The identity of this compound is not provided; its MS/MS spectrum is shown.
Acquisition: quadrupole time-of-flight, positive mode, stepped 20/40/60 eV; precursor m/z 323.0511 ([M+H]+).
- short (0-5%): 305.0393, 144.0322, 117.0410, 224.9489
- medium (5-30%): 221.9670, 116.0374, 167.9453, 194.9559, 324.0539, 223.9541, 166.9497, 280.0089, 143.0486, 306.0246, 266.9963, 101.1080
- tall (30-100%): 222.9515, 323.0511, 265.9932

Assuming [M+H]+, what neutral mass results? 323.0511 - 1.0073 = 322.0438 Da.
Allowing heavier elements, C13H15BrN4O fits at +2.8 ppm (RDBE 8).
The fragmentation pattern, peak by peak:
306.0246 C13H13BrN3O+, loss of ammonia (H3N)
280.0089 C11H11BrN3O+, loss of C2H5N
265.9932 C10H9BrN3O+, loss of C3H7N
222.9515 C8H4BrN2O+, loss of C5H12N2
221.9670 C8H5BrN3+, loss of C5H11NO
194.9559 C7H4BrN2+, loss of C6H12N2O
116.0374 C7H4N2+, loss of C6H12BrN2O
101.1080 C5H13N2+, loss of C8H3BrN2O
Putative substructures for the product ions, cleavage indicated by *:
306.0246 *CCN(CC(*)C)C(=O)c1n[nH]c2ccc(Br)cc12
222.9515 *C(=O)c1n[nH]c2ccc(Br)cc12
194.9559 *c1n[nH]c2ccc(Br)cc12
116.0374 *c1ccc2[nH]nc(*)c2c1
Best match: CC1CN(C(=O)c2n[nH]c3ccc(Br)cc23)CCN1 [C13H15BrN4O]
